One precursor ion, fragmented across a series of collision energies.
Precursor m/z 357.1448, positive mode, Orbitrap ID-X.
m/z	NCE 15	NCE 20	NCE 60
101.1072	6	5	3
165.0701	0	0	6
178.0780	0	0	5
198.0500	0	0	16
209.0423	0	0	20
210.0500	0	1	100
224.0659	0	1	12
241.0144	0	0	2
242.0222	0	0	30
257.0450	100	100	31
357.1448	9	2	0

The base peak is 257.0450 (C15H13S2+) when the collision energy is low and 210.0500 (C14H10S+) when it is high.
adduct: [M+H]+
fragments: 257.0450 C15H13S2+; 242.0222 C14H10S2+; 224.0659 C15H12S+; 210.0500 C14H10S+; 209.0423 C14H9S+; 198.0500 C13H10S+
formula: C20H24N2S2
class: Dibenzothiepins
smiles: CSc1ccc2c(c1)C(N1CCN(C)CC1)Cc1ccccc1S2
name: methiothepin
